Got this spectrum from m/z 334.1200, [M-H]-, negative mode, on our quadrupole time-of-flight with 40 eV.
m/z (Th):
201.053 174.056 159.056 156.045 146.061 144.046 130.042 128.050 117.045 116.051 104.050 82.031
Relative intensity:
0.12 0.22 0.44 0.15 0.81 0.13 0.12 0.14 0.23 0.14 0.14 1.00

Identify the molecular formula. C19H17N3O3. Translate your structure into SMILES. Cc1onc(-c2cccnc2)c1C(=O)NC1c2ccccc2CC1O.
